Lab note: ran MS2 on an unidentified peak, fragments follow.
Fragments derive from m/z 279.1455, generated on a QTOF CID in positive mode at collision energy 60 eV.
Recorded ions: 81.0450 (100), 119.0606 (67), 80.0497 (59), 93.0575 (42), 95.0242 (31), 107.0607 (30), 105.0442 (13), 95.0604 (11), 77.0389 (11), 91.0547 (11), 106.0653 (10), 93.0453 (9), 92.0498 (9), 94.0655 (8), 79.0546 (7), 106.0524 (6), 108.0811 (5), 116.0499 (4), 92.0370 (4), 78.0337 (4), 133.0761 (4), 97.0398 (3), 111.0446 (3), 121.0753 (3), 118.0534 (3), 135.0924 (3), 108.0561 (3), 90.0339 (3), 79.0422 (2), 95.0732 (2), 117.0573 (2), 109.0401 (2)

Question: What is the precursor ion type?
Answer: [M+H]+
Question: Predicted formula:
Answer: C13H18N4O3
Question: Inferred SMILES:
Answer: CN1CN(C(=O)C2CCCOC2c2cn[nH]c2)CC1=O
